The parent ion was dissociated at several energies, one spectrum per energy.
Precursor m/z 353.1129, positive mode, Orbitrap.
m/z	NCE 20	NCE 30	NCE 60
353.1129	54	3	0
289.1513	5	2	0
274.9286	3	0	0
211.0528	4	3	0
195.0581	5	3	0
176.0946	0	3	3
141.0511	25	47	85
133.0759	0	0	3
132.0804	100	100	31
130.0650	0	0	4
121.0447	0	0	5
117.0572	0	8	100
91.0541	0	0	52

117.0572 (C8H7N+) becomes the base peak at high energy, while 132.0804 (C9H10N+) holds that role at low energy.
Adduct: [M+H]+
Fragments: 141.0511 C8H7F2+; 132.0804 C9H10N+; 117.0572 C8H7N+; 91.0541 C7H7+
Formula: C17H18F2N2O2S
Smiles: O=S(=O)(Cc1ccc(C(F)F)cc1)NCC1(c2ccccn2)CC1
